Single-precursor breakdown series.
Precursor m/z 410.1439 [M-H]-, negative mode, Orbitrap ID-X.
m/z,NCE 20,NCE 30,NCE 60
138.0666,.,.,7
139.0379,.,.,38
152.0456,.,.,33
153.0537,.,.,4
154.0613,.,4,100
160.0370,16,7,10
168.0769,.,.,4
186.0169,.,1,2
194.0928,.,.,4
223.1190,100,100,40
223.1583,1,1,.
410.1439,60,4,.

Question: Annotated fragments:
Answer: 223.1190 C10H15N4O2-
Question: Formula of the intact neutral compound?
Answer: C18H20F3N5O3
Question: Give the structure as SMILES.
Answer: FC(F)(F)c1cccc(NC(=O)N2CCN(c3cc(OC)nc(OC)n3)CC2)c1
